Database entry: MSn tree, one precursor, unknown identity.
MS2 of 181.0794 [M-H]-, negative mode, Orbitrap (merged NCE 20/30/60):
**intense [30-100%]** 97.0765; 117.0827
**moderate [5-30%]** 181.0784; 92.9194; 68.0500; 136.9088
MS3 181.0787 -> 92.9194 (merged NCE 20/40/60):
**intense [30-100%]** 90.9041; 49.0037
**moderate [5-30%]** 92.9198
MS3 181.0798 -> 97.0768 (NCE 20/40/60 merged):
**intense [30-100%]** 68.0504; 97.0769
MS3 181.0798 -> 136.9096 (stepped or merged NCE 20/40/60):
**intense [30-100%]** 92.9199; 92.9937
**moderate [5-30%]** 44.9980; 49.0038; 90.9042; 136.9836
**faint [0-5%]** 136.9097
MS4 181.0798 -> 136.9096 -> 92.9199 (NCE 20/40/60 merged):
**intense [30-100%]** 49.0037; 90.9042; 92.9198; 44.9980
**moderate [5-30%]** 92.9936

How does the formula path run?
C6H11F2N2O2- -(CH2F2O2)-> C5H9N2-
Best-fit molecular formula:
C6H12F2N2O2
Compound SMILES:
NCCCC(N)(C(=O)O)C(F)F
What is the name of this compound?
Eflornithine
